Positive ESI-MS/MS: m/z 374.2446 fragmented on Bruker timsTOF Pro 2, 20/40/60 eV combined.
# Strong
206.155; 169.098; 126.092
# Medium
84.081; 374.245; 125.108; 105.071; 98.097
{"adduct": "[M+H]+", "neutral_mass": "373.2365", "precursor_ion": "C21H32N3O3+", "fragments": "206.155 C13H20NO+; 169.098 C8H13N2O2+; 126.092 C7H12NO+; 125.108 C7H13N2+; 84.081 C5H10N+", "diagnostic_ions": "84.081 = tetrahydropyridinium (piperidine type)", "formula": "C21H31N3O3", "smiles": "Cc1cccc(C)c1OC1CCN(C(=O)NC(C)CN2CCCC2=O)CC1"}
